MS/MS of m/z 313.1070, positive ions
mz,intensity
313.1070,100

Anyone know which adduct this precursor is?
[M+H]+
Formula:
C18H16O5
Instrument:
Orbitrap ID-X
Which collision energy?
NCE 20%
